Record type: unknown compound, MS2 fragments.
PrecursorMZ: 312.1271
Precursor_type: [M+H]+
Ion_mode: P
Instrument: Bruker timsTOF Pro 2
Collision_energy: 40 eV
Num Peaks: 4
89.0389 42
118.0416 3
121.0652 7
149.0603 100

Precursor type [M+H]+; M(neutral) = 312.1271 - 1.0073 = 311.1198 Da.
formula_candidates=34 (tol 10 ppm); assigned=C15H21NO4S; error=+2.2 ppm; rdbe=6
Assign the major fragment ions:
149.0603 C9H9O2+, loss of C6H13NO2S
121.0652 C8H9O+, loss of C7H13NO3S
118.0416 C8H6O+, loss of C7H16NO3S
89.0389 C7H5+, loss of C8H17NO4S
Fragmentation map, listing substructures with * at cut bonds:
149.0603 *C(=O)c1ccc(COC)cc1
121.0652 *c1ccc(COC)cc1
118.0416 *Cc1ccc(C(*)=O)cc1
89.0389 *Cc1ccc(*)cc1
The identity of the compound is COCc1ccc(C(=O)N2CCS(=O)(=O)CCC2C)cc1, formula C15H21NO4S.
